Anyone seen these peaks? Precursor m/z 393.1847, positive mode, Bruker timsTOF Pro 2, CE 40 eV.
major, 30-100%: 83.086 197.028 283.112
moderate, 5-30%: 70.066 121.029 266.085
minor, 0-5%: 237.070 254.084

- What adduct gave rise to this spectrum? [M+H]+
- Monoisotopic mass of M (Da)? 392.1770
- Identify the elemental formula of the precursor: C20H29N2O4S+
- Exercise: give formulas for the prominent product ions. 283.112 C13H19N2O3S+, 266.085 C13H16NO3S+, 197.028 C9H9O3S+, 83.086 C6H11+, 70.066 C4H8N+
- The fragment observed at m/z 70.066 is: C4H8N+
- Loss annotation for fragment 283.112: C7H10O
- Notable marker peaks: 70.066 = pyrrolinium (proline/pyrrolidine immonium)
- Anyone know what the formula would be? C20H28N2O4S
- Ring/double-bond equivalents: 8
- Contained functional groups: amide; sulfone; benzene ring; pyrrolidine
- Molecular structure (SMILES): CCS(=O)(=O)c1ccc(C(=O)NC2CCN(C(=O)C3CCCCC3)C2)cc1
